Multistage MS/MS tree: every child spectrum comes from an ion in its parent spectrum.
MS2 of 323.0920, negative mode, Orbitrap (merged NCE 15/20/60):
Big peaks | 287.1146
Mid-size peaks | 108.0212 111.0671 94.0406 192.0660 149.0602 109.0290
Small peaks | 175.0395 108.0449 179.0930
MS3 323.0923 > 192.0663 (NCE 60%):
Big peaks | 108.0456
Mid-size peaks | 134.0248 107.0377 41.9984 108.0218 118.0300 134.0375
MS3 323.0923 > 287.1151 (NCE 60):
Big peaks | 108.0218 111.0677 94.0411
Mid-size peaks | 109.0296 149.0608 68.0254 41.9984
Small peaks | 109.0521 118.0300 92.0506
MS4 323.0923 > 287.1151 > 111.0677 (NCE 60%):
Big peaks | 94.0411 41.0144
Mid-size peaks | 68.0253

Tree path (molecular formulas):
C14H16ClN4O3- -(C4H6ClN3)-> C10H10NO3-
C14H16ClN4O3- -(ClH)-> C14H15N4O3- -(C10H8O3)-> C4H7N4-
ADDUCT: [M+Cl]-
FORMULA: C14H16N4O3
SMILES: [nH]1ncnc1C(C)NC(=O)C1Oc2ccccc2OC1C
